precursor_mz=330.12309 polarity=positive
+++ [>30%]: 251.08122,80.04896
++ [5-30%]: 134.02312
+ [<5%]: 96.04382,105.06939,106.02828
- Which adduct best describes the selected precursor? [M+H]+
- Which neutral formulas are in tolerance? C13H25Cl2NO4 (-0.8 ppm), C12H16F5N3O2 (-1.4 ppm), C20H15N3O2 (-1.9 ppm), C9H17F6N3O3 (-4.9 ppm); 29 CHNOPSFCl formulas within 5 ppm
- Formula: C20H15N3O2
- Annotated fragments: 251.08122 C15H11N2O2+; 80.04896 C5H6N+
- Functional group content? amide; benzene ring; pyridine
- Proposed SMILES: Cc1cccc(-c2nc3cc(NC(=O)c4ccccn4)ccc3o2)c1
- Instrument: Orbitrap ID-X
- Energy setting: NCE 60
